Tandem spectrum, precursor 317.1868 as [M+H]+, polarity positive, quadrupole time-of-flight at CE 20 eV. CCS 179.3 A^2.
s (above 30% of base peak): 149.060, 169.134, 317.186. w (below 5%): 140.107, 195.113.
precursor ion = C18H25N2O3+
fragments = 169.134 C9H17N2O+; 149.060 C9H9O2+
formula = C18H24N2O3
rdbe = 8
groups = amide, phenol, benzene ring, pyrrolidine
smiles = CCc1cc(C(=O)N2CCC(C(=O)N3CCCC3)C2)ccc1O
